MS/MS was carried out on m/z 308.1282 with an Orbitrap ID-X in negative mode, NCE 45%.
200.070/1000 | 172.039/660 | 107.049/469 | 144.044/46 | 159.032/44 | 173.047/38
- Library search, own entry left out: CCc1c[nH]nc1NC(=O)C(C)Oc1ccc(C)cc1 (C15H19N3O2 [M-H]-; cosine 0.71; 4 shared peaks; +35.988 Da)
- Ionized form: [M-H]-
- Monoisotopic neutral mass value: 309.1365
- What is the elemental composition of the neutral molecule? C19H19NO3
- The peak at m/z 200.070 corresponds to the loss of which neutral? C7H8O
- Suggested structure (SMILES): O=c1c(CCCOCc2ccccc2)c(O)[nH]c2ccccc12
